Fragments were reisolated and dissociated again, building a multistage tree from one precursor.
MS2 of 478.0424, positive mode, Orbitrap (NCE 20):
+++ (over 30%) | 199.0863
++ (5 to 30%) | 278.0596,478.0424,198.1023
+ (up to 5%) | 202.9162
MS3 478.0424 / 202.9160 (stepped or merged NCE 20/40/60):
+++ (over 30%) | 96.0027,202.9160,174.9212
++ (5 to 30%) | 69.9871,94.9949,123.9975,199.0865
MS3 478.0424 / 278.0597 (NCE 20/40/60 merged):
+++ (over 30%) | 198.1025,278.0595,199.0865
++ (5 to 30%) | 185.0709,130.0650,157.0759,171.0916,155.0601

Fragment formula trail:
C20H21BrN3O4S+, minus C14H17N3O3 gives C6H4BrOS+
C20H21BrN3O4S+, minus C8H9BrO gives C12H12N3O3S+
- How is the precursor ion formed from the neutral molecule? [M+H]+
- What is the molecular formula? C20H20BrN3O4S
- Connectivity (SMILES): c1(S(=O)(=O)NCCn2nc(-c3ccccc3)ccc2=O)cc(Br)ccc1OCC
